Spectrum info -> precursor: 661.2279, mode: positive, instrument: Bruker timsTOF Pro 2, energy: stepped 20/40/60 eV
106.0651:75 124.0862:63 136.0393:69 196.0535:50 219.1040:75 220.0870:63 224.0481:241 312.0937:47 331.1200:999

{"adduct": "[2M+H]+", "formula": "C19H14N4O2", "rdbe": "15", "smiles": "Cc1ccc(NC(=O)c2cccc(Oc3cnc(C#N)cn3)c2)cc1"}
